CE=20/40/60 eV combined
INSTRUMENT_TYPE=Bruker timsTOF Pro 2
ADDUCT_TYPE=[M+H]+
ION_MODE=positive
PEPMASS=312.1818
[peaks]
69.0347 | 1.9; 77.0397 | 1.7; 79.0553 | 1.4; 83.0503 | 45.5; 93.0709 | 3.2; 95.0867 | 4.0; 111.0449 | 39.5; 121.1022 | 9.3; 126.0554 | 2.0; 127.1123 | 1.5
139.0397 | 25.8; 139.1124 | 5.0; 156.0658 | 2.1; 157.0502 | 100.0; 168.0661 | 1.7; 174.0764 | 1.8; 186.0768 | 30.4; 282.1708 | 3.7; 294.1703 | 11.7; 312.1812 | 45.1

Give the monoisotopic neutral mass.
311.1733
Precursor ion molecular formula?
C16H26NO5+
Which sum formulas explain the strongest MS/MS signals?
157.0502 C7H9O4+, 111.0449 C6H7O2+, 83.0503 C5H7O+
Which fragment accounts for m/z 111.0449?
C6H7O2+
The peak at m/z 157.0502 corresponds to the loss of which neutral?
C9H17NO
Empirical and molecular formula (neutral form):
C16H25NO5
Determine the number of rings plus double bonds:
5
Identify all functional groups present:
amide; alcohol
Tentative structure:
CC1(CNC(=O)C2=CC(O)C(O)C(O)C2)CCOC1C1CC1
State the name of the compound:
(3R,4S,5R)-N-[(2-cyclopropyl-3-methyloxolan-3-yl)methyl]-3,4,5-trihydroxycyclohex-1-ene-1-carboxamide
